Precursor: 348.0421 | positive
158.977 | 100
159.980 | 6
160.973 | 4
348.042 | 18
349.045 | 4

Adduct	[M+H]+
Formula	C15H11Cl2N5O
Fragments	158.977 C7H5Cl2+
Groups	nitrile; benzene ring; pyrazole; pyrimidine; aryl chloride
Smiles	N#CCCn1cnc2c(cnn2Cc2ccc(Cl)cc2Cl)c1=O
Name	3-{1-[(2,4-dichlorophenyl)methyl]-4-oxo-1H,4H,5H-pyrazolo[3,4-d]pyrimidin-5-yl}propanenitrile
Instrument	Bruker timsTOF Pro 2
Collision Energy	20 eV
Ccs	179.2
